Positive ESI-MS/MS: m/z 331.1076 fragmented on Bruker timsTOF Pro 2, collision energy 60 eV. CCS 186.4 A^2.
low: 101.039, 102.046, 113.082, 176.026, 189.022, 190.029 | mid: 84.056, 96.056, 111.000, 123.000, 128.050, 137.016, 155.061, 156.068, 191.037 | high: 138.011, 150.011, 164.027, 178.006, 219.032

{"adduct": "[M+H]+", "neutral_mass": "330.0996", "candidate_formulas": "C7H17Cl2FN10 (+1.4 ppm), C8H14F4N8S (+1.5 ppm), C15H15ClN6O (+2.2 ppm), C10H15ClF4N6 (+6.2 ppm); 78 CHNOPSFCl formulas within 10 ppm", "formula": "C15H15ClN6O", "fragments": "219.032 C11H8ClN2O+, 156.068 C10H8N2+, 155.061 C10H7N2+, 111.000 C6H4Cl+, 96.056 C4H6N3+", "rdbe": "11", "smiles": "Cc1[nH]c(-c2cccc(Cl)c2)nc1C(=O)NCCc1nnc[nH]1"}
